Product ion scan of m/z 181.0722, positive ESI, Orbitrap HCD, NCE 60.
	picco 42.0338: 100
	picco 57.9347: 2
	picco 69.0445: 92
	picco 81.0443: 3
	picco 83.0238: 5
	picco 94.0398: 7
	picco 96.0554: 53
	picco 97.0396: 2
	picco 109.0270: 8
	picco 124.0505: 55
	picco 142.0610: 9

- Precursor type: [M+H]+
- Which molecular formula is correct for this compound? C7H8N4O2
- Which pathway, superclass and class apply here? Alkaloids; Pseudoalkaloids; Purine alkaloids
- Detected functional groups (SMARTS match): imidazole; pyrimidine
- Title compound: theophylline
- Canonical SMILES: Cn1c(=O)c2[nH]cnc2n(C)c1=O
